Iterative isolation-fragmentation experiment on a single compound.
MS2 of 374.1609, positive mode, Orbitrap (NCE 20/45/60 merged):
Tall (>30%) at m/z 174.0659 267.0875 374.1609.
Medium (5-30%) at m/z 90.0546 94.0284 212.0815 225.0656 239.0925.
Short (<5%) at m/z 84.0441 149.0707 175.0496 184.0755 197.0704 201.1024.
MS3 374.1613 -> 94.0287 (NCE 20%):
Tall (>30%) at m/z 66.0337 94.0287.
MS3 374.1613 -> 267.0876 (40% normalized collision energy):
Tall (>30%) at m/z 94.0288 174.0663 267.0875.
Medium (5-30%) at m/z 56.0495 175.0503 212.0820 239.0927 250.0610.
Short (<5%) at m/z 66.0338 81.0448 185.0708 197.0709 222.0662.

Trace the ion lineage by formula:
C21H20N5O2+ -(C7H9N)-> C14H11N4O2+
1. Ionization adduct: [M+H]+
2. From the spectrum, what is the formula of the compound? C21H19N5O2
3. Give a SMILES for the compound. Cc1ccc2oc(Nc3ncc(C(=O)Nc4ccccc4C)c(C)n3)nc2c1
